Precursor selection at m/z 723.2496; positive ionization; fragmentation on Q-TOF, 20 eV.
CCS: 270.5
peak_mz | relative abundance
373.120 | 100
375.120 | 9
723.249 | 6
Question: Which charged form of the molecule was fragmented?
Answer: [2M+Na]+
Question: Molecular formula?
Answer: C17H22N2O4S
